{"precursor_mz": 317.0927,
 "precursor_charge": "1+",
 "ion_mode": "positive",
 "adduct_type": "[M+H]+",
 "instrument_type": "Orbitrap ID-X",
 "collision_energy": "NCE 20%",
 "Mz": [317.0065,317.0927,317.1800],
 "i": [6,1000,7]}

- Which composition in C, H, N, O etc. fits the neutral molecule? C14H15F3N2OS
